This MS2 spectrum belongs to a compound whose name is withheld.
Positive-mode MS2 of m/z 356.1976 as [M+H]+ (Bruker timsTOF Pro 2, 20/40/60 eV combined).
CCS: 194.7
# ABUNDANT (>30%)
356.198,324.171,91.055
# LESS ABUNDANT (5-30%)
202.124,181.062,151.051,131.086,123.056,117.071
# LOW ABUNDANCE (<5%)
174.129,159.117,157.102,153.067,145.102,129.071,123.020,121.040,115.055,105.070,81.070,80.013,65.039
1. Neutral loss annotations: CH4O (methanol) to 324.171
2. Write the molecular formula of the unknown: C20H25N3O3
3. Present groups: amide; methoxy; benzene ring; piperidine
4. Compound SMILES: COCCn1nc(C(=O)N2CCC(Cc3ccccc3)CC2)ccc1=O
5. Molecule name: 6-(4-benzylpiperidine-1-carbonyl)-2-(2-methoxyethyl)-2,3-dihydropyridazin-3-one
